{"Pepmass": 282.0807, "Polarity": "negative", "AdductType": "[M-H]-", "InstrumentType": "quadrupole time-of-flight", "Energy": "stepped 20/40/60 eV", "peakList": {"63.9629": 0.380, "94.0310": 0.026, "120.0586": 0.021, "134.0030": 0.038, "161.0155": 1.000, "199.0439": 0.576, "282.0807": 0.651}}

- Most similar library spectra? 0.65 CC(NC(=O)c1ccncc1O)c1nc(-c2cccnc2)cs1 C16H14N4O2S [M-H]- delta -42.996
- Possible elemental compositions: C13H17NO4S (+0.5 ppm), C16H14ClN3 (+1.2 ppm), C13H15ClFN3O (-2.8 ppm), C11H14FN5OS (-8.2 ppm); 28 CHNOPSFCl formulas within 10 ppm
- Identify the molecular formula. C13H17NO4S
- Fragment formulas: 199.0439 C9H11O3S-; 161.0155 C5H7NO3S-; 134.0030 C4H6O3S-; 63.9629 O2S-
- RDBE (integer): 6
- Anyone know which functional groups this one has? amide; sulfone; methoxy; benzene ring
- 2D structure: COc1cccc(CS(=O)(=O)CC(=O)NC2CC2)c1
